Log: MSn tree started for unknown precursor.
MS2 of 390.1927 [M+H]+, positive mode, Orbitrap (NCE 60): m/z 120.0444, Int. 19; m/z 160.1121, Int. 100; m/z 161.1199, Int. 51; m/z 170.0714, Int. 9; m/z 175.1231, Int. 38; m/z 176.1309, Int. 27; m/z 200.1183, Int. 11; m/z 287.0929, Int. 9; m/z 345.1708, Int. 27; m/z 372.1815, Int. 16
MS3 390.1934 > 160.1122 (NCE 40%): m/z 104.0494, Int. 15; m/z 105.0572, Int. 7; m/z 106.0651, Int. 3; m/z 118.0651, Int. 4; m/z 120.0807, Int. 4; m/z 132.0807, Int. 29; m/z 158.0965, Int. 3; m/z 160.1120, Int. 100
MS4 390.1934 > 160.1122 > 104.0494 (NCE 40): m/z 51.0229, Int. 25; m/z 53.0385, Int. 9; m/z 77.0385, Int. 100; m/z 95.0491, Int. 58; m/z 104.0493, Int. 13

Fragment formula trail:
C22H24N5O2+ -(C11H10N4O2)-> C11H14N+ -(C4H8)-> C7H6N+
{"formula": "C22H23N5O2", "smiles": "O=C(O)c1ccccc1Nc1ccnc(Nc2ccc(N3CCCCC3)cc2)n1"}
